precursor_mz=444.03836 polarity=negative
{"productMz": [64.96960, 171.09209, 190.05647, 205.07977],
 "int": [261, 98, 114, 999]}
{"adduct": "[M+Cl]-", "formula": "C18H20ClN3O2S2", "fragments": "205.07977 C11H13N2S-; 190.05647 C10H10N2S-; 64.96960 HO2S-", "rdbe": "10", "smiles": "Cc1[nH]nc(-c2c(C)sc(C)c2S(=O)(=O)NCc2ccc(Cl)cc2)c1C", "name": "N-[(4-CHLOROPHENYL)METHYL]-4-(3,4-DIMETHYL-1H-PYRAZOL-5-YL)-2,5-DIMETHYLTHIOPHENE-3-SULFONAMIDE", "instrument": "Orbitrap ID-X", "collision_energy": "60% (normalized)"}
